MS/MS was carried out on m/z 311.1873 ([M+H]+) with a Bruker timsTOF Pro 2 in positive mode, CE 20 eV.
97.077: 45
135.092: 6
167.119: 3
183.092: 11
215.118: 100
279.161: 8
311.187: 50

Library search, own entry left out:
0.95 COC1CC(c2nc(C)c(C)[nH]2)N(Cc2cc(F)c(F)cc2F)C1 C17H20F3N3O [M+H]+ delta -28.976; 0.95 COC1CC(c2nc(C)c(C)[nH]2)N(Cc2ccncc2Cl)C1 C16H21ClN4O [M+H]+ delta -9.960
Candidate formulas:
C10H24ClFN8 (+1.2 ppm), C18H22N4O (+2.1 ppm), C8H20F2N10O (+3.4 ppm), C10H26N6O3S (+4.2 ppm), C14H30O5S (-4.4 ppm); 24 CHNOPSFCl formulas within 10 ppm
Formula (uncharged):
C18H22N4O
Can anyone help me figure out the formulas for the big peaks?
279.161 C17H19N4+; 215.118 C13H15N2O+; 183.092 C12H11N2+; 135.092 C8H11N2+; 97.077 C5H9N2+
Give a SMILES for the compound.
COC1CC(c2nc(C)c(C)[nH]2)N(Cc2ccc(C#N)cc2)C1
Which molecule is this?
4-{[(2S,4R)-2-(4,5-dimethyl-1H-imidazol-2-yl)-4-methoxypyrrolidin-1-yl]methyl}benzonitrile
